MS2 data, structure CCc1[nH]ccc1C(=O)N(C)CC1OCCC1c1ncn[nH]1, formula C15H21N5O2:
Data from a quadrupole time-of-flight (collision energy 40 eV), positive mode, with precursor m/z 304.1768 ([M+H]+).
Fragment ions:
| mz | Intensity [%] | label |
| ---: | ---: | ---: |
| 94.0658 | 10 | C6H8N+ |
| 107.0371 | 5 |  |
| 110.0720 | 11 | C5H8N3+ |
| 122.0610 | 100 | C7H8NO+ |
| 124.0876 | 4 | C6H10N3+ |
| 152.0828 | 84 | C7H10N3O+ |
| 183.1250 | 13 | C8H15N4O+ |
CCS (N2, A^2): 170.8
